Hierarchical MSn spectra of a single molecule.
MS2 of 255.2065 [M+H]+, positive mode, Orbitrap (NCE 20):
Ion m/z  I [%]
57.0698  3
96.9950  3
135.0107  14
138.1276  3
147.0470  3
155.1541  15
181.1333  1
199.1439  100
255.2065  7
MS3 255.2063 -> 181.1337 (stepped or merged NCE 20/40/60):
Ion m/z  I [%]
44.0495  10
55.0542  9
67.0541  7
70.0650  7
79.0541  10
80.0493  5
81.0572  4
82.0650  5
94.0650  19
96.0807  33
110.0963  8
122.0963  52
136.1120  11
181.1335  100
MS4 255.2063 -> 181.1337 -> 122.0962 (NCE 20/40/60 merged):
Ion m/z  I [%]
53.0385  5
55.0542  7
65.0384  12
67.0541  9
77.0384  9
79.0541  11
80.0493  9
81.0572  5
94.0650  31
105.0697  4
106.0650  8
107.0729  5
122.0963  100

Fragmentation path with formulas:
C14H27N2O2+ -(C4H10O)-> C10H17N2O+ -(C2H5NO)-> C8H12N+
- What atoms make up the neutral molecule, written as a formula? C14H26N2O2
- What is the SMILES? CC(C)(C)OC(=O)N1CC(CC2CCNCC2)C1
